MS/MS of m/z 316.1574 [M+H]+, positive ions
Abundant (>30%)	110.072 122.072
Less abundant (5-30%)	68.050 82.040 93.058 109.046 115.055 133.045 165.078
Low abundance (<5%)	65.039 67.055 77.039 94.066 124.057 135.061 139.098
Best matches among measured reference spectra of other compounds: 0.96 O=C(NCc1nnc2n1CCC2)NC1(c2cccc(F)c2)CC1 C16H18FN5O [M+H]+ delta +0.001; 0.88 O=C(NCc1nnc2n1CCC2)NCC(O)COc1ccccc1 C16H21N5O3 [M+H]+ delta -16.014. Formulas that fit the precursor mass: C16H18FN5O (+1.9 ppm), C16H26FNS2 (+3.3 ppm), C8H22FN7O3S (+3.9 ppm), C15H22FNO5 (+6.1 ppm), C12H27Cl2N3O2 (+6.6 ppm); 34 CHNOPSFCl formulas within 10 ppm. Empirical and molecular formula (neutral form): C16H18FN5O. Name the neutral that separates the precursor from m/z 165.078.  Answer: C9H10FN. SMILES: O=C(NCc1nnc2n1CCC2)NC1(c2ccccc2F)CC1. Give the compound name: 3-[1-(2-fluorophenyl)cyclopropyl]-1-({5H,6H,7H-pyrrolo[2,1-c][1,2,4]triazol-3-yl}methyl)urea. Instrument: Bruker timsTOF Pro 2. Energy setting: 60 eV. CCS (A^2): 174.0.
